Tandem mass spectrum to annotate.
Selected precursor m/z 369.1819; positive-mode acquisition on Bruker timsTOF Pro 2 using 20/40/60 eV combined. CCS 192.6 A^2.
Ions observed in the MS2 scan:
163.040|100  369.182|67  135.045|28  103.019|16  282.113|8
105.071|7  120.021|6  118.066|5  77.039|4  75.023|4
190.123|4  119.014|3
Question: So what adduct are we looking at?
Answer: [M+H]+
Question: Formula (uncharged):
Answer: C21H24N2O4
Question: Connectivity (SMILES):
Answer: COC(=O)c1ccc(C(=O)NCc2ccccc2CN2CCOCC2)cc1
